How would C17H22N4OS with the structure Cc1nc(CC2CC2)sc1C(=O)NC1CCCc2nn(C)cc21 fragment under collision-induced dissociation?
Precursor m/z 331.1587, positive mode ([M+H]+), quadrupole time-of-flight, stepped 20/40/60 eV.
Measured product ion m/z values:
MZ        rel. int.
135.093   100
331.159   41
197.075   19
94.066    10
155.028   8
180.049   6
108.082   6
152.054   5
156.035   5
120.069   4
112.022   3
95.061    3
77.039    3
119.063   3
93.058    3
127.033   2
